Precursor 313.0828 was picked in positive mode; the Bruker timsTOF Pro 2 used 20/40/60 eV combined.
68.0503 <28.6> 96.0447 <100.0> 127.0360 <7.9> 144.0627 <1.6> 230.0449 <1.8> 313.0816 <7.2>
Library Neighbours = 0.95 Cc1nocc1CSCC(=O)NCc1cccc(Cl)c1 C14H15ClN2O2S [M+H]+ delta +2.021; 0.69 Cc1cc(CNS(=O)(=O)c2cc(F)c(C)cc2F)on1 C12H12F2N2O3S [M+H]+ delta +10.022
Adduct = [M+H]+
Neutral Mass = 312.0744
Formula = C14H14F2N2O2S
Fragments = 127.0360 C7H5F2+; 96.0447 C5H6NO+; 68.0503 C4H6N+
Groups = amide; thioether; benzene ring; aryl fluoride
Smiles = Cc1nocc1CSCC(=O)NCc1cc(F)cc(F)c1
